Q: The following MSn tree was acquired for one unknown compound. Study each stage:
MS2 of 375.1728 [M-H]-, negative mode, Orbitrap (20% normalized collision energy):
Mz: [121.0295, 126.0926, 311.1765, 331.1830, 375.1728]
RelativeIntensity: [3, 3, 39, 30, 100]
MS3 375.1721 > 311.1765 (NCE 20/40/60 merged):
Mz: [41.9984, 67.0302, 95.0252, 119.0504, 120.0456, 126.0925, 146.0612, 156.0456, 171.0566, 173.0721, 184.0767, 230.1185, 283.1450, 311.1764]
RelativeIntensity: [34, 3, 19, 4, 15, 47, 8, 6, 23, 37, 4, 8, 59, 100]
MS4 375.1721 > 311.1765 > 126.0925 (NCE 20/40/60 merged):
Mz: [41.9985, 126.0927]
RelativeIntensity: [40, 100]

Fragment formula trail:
C20H24FN2O4- -(CHFO2)-> C19H23N2O2- -(C12H11NO)-> C7H12NO-
formula	C20H25FN2O4
smiles	O=C(O)c1ccc(C(=O)N2CCC(NC(=O)C3CCCCC3)CC2)c(F)c1
